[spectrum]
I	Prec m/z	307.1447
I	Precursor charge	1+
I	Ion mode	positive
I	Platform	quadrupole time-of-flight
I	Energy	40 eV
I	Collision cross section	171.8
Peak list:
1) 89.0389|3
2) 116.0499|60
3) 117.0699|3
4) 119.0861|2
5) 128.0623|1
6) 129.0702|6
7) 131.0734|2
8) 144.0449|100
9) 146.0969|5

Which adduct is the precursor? [M+H]+. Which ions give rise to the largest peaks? 146.0969 C10H12N+; 144.0449 C9H6NO+; 129.0702 C10H9+; 116.0499 C8H6N+. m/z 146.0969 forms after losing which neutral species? C9H7NO2. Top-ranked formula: C19H18N2O2. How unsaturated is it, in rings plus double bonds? 12. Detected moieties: amide; alcohol; benzene ring; indole. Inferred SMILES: c12[nH]ccc1cccc2C(=O)N1CCc2ccccc2C1CO. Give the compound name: [2-(1H-indole-7-carbonyl)-1,2,3,4-tetrahydroisoquinolin-1-yl]methanol.
